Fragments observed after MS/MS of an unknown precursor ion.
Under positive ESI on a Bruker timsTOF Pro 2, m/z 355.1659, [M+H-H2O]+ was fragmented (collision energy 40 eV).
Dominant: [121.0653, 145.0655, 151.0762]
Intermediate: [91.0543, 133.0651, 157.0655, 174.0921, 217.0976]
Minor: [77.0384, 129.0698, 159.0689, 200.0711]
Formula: C20H24N2O5
Smiles: COc1cc(CNC2CCN(C(=O)c3ccoc3)CC2)cc2c1OCCO2
